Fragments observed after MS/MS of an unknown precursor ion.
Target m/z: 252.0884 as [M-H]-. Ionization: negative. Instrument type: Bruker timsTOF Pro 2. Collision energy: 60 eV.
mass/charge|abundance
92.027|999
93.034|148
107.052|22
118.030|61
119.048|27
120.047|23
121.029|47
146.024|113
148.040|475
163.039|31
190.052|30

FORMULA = C12H15NO5
SMILES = COc1cccc(C(=O)NCC(C)(O)C(=O)O)c1
